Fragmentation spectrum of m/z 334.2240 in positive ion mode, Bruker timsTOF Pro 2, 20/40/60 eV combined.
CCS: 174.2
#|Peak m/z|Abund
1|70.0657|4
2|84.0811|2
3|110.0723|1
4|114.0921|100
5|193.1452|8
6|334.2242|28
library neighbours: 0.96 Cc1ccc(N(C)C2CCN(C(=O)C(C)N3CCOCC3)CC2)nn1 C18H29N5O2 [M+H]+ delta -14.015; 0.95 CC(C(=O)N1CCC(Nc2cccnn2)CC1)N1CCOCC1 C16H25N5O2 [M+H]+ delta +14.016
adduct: [M+H]+
candidate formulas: C17H27N5O2 (+0.7 ppm), C17H35NOS2 (+2.2 ppm), C12H28ClN9 (+3.3 ppm), C16H31NO6 (+4.8 ppm), C17H32FNO2S (+8.8 ppm); 11 CHNOPSFCl formulas within 10 ppm
formula: C17H27N5O2
diagnostic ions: 84.0811 = tetrahydropyridinium (piperidine type)
smiles: N1(C(=O)C(C)N2CCOCC2)CCC(Nc2ccc(C)nn2)CC1
